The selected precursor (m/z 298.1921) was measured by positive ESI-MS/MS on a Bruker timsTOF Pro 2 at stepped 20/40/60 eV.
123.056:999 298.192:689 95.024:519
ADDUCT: [M+H]+
FORMULA: C18H23N3O
PRECURSOR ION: C18H24N3O+
FRAGMENTS: 123.056 C6H7N2O+; 95.024 C4H3N2O+
RDBE: 9
SMILES: CCn1ccc(C(=O)N2CCC(Cc3ccccc3)CC2)n1
